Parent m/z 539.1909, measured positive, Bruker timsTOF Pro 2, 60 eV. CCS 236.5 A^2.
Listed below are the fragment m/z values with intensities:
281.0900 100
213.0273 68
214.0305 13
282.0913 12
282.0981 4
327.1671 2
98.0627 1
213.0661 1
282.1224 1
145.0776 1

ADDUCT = [2M+Na]+
FORMULA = C14H14N2O3
FRAGMENTS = 281.0900 C14H14N2NaO3+; 213.0273 C9H6N2NaO3+
RDBE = 9
GROUPS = ester; pyridine; pyrimidine
SMILES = C=C(C)CCOC(=O)c1cnc2ccccn2c1=O
